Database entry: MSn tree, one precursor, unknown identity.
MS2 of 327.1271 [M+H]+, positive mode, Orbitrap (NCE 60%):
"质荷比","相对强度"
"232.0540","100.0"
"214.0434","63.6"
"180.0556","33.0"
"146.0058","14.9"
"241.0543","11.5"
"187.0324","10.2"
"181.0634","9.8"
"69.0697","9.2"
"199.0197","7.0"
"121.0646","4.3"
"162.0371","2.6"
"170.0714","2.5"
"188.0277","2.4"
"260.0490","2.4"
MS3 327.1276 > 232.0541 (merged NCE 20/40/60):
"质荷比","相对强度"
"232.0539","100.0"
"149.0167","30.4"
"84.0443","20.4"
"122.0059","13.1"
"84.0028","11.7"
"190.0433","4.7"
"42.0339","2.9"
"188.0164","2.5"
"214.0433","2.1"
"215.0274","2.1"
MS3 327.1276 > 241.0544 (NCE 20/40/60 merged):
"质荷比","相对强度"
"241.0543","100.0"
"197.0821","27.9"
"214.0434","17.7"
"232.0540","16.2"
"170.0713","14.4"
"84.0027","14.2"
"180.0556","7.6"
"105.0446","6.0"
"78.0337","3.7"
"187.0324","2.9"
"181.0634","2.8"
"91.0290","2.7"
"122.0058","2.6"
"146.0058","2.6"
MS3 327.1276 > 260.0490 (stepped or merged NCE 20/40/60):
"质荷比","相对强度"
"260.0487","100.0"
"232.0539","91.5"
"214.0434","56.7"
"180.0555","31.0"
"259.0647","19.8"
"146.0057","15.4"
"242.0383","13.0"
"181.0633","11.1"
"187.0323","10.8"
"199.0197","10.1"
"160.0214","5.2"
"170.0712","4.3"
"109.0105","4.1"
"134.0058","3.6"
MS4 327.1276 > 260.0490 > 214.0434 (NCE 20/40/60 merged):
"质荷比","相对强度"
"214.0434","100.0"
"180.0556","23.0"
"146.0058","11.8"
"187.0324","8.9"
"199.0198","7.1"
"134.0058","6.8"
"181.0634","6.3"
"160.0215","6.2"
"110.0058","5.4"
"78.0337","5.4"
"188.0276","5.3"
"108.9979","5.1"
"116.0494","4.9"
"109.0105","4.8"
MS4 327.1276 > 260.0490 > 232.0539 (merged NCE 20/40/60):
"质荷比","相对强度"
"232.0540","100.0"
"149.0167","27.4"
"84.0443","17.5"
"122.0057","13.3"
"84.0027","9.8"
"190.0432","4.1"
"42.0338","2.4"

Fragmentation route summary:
C17H19N4OS+ -(C5H10O)-> C12H9N4S+
So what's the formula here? C17H18N4OS. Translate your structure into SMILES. s1cccc1-c1cc2nc(C(=O)NC3CCCC3)cc(C)n2n1. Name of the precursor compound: N-CYCLOPENTYL-7-METHYL-2-(THIOPHEN-2-YL)PYRAZOLO[1,5-A]PYRIMIDINE-5-CARBOXAMIDE.
